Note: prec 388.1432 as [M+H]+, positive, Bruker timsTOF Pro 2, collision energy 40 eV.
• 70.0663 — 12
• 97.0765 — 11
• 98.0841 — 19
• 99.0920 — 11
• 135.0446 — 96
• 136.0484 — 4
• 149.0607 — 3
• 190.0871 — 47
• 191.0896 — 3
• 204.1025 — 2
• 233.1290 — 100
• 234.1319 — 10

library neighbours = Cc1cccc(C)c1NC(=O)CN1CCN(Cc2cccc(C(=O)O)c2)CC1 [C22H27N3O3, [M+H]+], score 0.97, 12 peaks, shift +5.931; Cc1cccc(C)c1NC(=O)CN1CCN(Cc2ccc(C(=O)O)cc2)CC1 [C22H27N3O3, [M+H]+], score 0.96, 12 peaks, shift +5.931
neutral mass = 387.1350
formula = C20H22ClN3O3
fragments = 233.1290 C13H17N2O2+; 190.0871 C11H12NO2+; 135.0446 C8H7O2+; 98.0841 C5H10N2+; 70.0663 C4H8N+
smiles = Clc1ccccc1NC(=O)CN1CCN(Cc2cccc(C(=O)O)c2)CC1
